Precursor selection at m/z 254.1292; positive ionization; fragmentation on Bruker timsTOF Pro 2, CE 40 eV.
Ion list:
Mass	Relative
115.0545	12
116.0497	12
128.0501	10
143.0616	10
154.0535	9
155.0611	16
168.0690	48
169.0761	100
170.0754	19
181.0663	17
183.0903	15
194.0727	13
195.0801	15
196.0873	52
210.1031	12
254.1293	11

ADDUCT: [M+H]+
FORMULA: C15H15N3O
SMILES: CC1CN(c2c(C#N)cnc3ccccc23)CCO1
NAME: 4-(2-methylmorpholin-4-yl)quinoline-3-carbonitrile
